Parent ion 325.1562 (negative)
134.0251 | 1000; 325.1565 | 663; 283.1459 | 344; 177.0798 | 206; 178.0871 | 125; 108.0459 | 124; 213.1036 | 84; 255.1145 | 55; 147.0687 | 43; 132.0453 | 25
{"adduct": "[M-H]-", "candidate_formulas": "C19H22N2O3 (+1.3 ppm), C16H23FN2O4 (-2.2 ppm), C14H31ClN2S2 (+5.4 ppm), C13H24F2N2O5 (-5.7 ppm), C10H27N6O2PS (-5.8 ppm); 39 CHNOPSFCl formulas within 10 ppm", "formula": "C19H22N2O3", "rdbe": "10", "smiles": "CC(=O)Nc1cccc(COc2cccc(NC(=O)C(C)C)c2)c1", "instrument": "Bruker timsTOF Pro 2", "collision_energy": "stepped 20/40/60 eV", "ccs": "177.3"}
